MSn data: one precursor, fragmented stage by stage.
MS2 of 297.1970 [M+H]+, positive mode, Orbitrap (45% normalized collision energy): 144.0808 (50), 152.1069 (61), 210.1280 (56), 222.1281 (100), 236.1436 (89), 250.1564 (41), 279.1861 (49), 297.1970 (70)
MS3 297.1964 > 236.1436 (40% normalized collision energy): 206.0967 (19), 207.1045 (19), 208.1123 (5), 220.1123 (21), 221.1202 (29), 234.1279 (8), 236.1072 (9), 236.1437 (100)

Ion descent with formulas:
C19H25N2O+ -(C2H7NO)-> C17H18N+
Which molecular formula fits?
C19H24N2O
Ontology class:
Alkaloids and derivatives > Eburnan-type alkaloids
Predicted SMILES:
CCC12CCCN3CCc4c(n(c5ccccc45)C(O)C1)C32
Molecule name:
14-Isoeburnamine
